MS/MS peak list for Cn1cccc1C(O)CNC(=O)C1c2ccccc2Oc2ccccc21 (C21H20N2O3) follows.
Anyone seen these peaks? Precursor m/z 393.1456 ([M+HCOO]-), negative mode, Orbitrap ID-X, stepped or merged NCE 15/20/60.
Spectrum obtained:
41.9980 7 CNO-
44.9977 83
153.0698 3 C12H9-
165.0660 100 C8H9N2O2-
180.0572 10 C13H8O-
181.0651 68 C13H9O-
347.1393 40 C21H19N2O3-
